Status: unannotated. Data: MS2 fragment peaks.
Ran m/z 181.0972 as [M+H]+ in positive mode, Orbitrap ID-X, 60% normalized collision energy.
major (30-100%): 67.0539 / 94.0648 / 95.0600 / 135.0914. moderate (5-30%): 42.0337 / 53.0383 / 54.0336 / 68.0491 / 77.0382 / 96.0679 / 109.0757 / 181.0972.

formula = C9H12N2O2
smiles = c12cnc(C)n1CCC(C(=O)O)C2
